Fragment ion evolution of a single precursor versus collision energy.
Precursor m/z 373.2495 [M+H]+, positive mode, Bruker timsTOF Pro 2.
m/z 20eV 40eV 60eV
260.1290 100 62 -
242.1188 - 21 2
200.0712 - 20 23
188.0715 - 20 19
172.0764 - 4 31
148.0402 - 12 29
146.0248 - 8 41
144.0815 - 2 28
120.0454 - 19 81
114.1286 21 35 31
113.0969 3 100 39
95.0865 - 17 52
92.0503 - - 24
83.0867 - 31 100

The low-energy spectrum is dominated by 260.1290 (C15H18NO3+), the high-energy spectrum by 83.0867 (C6H11+).
FRAGMENTS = 260.1290 C15H18NO3+; 242.1188 C15H16NO2+; 200.0712 C12H10NO2+; 188.0715 C11H10NO2+; 172.0764 C11H10NO+; 148.0402 C8H6NO2+; 146.0248 C8H4NO2+; 144.0815 C10H10N+
FORMULA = C22H32N2O3
SMILES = CC(C)C1CCOC1C(=O)Nc1ccccc1C(=O)N(C)C1CCCCC1
